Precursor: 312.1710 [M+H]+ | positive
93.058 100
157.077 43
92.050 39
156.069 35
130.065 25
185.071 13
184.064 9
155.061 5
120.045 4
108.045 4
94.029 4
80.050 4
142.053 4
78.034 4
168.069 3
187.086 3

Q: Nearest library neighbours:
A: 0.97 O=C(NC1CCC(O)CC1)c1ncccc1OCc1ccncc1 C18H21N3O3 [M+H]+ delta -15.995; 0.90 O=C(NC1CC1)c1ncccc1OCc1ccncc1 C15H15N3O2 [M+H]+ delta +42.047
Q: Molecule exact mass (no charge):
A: 311.1634
Q: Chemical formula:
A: C18H21N3O2
Q: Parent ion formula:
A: C18H22N3O2+
Q: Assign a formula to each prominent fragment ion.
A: 157.077 C10H9N2+; 93.058 C6H7N+; 92.050 C6H6N+
Q: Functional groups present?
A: amide, pyridine
Q: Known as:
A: N-cyclohexyl-3-[(pyridin-4-yl)methoxy]pyridine-2-carboxamide
Q: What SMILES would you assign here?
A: O=C(NC1CCCCC1)c1ncccc1OCc1ccncc1
Q: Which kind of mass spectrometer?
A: Bruker timsTOF Pro 2
Q: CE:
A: 60 eV
Q: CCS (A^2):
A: 184.0
